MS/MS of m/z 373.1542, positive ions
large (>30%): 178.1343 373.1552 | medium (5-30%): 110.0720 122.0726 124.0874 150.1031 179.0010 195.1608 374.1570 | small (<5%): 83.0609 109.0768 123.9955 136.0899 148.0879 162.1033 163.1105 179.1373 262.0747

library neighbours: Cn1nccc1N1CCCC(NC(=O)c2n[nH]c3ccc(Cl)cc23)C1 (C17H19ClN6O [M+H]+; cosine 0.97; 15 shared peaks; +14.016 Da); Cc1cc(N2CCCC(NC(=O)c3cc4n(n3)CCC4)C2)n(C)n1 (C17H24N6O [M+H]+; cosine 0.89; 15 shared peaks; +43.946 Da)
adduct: [M+H]+
formula: C18H21ClN6O
fragments: 195.1608 C10H19N4+; 179.0010 C8H4ClN2O+; 178.1343 C10H16N3+
smiles: Cc1cc(N2CCCC(NC(=O)c3n[nH]c4ccc(Cl)cc34)C2)n(C)n1
instrument: Bruker timsTOF Pro 2
collision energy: 20/40/60 eV combined
ccs: 185.8
